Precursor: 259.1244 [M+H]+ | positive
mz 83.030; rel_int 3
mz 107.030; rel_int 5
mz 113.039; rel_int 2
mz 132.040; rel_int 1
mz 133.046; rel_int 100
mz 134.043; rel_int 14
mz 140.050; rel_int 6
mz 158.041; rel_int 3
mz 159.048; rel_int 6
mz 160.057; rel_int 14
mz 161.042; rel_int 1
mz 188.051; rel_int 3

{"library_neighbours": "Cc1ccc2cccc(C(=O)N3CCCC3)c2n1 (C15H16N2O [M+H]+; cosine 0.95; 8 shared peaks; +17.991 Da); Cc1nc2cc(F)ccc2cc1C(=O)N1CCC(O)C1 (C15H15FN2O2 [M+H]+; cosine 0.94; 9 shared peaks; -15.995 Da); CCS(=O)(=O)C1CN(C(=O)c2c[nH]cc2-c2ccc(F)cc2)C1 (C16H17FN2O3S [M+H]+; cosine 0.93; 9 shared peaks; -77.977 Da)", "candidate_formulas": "C15H15FN2O (+1.1 ppm), C13H20FO2P (-5.3 ppm), C9H17F3N2O3 (-7.8 ppm), C10H18N4O2S (+8.0 ppm), C10H21F2O3P (-9.7 ppm); 15 CHNOPSFCl formulas within 10 ppm", "formula": "C15H15FN2O", "precursor_ion": "C15H16FN2O+", "neutral_losses": "C4H9N (pyrrolidine) to 188.051", "smiles": "O=C(c1c[nH]cc1-c1ccc(F)cc1)N1CCCC1", "instrument": "Bruker timsTOF Pro 2", "collision_energy": "60 eV", "ccs": "156.7"}
